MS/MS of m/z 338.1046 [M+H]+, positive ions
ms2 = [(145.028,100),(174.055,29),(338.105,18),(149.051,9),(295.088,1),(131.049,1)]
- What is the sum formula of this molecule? C17H12FN5O2
- Peak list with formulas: 174.055 C10H8NO2+; 145.028 C9H5O2+
- Can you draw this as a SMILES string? c1cc(F)ccc1-n1nnnc1CNC(=O)c1cc2ccccc2o1
- MS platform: Orbitrap ID-X
- Energy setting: 15% (normalized)
